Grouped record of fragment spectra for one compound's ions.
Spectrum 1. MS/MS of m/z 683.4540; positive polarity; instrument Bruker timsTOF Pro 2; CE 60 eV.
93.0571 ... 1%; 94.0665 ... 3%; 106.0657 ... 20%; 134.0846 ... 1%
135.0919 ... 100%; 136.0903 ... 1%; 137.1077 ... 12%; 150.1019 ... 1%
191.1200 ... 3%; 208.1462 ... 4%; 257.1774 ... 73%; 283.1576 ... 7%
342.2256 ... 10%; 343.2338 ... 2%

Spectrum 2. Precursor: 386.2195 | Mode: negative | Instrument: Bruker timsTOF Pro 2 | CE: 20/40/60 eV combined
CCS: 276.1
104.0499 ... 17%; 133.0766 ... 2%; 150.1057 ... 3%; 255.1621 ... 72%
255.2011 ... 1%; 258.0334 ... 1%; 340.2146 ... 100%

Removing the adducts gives 341.2234 from 683.4540 as [2M+H]+, 341.2213 from 386.2195 as [M+HCOO]-.
Formula: C19H27N5O
Fragments: from the [2M+H]+ precursor, 283.1576 C16H19N4O+; 257.1774 C15H21N4+; 137.1077 C8H13N2+; 135.0919 C8H11N2+; 106.0657 C7H8N+
Smiles: CC(C)NC(=O)Nc1ccc(CNC2CCCc3c2cnn3C)cc1
